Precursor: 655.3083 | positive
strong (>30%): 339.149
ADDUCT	[2M+Na]+
FORMULA	C18H21FN2O2
INSTRUMENT	Bruker timsTOF Pro 2
COLLISION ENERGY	40 eV
CCS	258.5
